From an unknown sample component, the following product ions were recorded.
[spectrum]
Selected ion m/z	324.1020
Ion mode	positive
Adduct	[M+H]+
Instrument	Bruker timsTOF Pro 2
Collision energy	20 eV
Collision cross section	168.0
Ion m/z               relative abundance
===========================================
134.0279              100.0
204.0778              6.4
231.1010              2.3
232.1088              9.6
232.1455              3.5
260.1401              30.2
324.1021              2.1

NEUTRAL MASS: 323.0940
PRECURSOR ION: C14H18N3O4S+
FRAGMENTS: 260.1401 C14H18N3O2+; 232.1455 C13H18N3O+; 232.1088 C12H14N3O2+; 204.0778 C10H10N3O2+; 134.0279 C4H8NO2S+
NEUTRAL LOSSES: O2S (sulfur dioxide) to 260.1401
FORMULA: C14H17N3O4S
RDBE: 8
GROUPS: sulfonamide; benzene ring
SMILES: CCOc1ccccc1-c1noc(CN2CCCS2(=O)=O)n1
